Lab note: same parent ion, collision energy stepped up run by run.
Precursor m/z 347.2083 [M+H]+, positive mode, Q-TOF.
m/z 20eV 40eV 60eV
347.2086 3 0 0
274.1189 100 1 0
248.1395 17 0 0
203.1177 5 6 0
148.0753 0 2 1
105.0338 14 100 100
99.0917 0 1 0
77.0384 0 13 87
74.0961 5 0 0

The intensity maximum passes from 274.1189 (C14H16N3O3+) at low energy to 105.0338 (C7H5O+) at high energy.
Fragments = 274.1189 C14H16N3O3+; 248.1395 C13H18N3O2+; 105.0338 C7H5O+; 77.0384 C6H5+
Formula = C18H26N4O3
Smiles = CC(C)(C)NC(=O)NC(=O)CN1CCN(C(=O)c2ccccc2)CC1
Name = 1-[2-(4-benzoylpiperazin-1-yl)acetyl]-3-tert-butylurea
